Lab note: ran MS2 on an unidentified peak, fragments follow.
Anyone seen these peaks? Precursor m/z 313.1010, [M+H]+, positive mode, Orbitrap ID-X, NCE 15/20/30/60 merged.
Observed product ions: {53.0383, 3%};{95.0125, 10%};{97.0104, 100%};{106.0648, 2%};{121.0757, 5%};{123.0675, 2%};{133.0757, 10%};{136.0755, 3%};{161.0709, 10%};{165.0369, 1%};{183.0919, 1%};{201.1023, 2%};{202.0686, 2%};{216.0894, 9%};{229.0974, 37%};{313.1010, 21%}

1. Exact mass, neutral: 312.0932
2. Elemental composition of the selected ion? C17H17N2O2S+
3. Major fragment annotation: 229.0974 C13H13N2O2+; 161.0709 C9H9N2O+; 133.0757 C8H9N2+; 97.0104 C5H5S+; 95.0125 C5H3O2+
4. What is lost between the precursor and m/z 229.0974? C4H4S
5. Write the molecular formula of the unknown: C17H16N2O2S
6. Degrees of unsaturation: 11
7. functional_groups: amide; aniline nitrogen; benzene ring; furan; thiophene
8. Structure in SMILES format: N(C(=O)c1ccco1)c1ccc(NCc2cccs2)cc1C
